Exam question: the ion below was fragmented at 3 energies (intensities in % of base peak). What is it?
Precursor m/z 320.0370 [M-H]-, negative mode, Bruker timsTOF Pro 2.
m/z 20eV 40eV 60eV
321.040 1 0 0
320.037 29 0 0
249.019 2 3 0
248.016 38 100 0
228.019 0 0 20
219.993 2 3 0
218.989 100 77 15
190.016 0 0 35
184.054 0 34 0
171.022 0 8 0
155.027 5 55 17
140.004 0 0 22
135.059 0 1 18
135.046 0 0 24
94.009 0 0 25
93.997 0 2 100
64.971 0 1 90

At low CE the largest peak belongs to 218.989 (C8H8ClO3S-); by high CE, 93.997 (CH4NO2S-) is largest.
Major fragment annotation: 248.016 C9H11ClNO3S-, 218.989 C8H8ClO3S-, 155.027 C8H8ClO-, 93.997 CH4NO2S-, 64.971 HO2S-. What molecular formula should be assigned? C12H16ClNO5S. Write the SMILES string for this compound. COCc1cc(Cl)cc(S(=O)(=O)N(C)C(C)C(=O)O)c1.
